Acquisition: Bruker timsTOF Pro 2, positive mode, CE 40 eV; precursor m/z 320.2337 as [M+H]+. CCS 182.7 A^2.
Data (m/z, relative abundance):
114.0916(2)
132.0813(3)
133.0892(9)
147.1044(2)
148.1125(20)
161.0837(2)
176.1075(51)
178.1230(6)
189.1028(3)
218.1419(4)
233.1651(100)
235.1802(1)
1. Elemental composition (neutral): C18H29N3O2
2. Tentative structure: CCc1nc(C(C)C)ccc1C(=O)N(C)CCN1CCOCC1
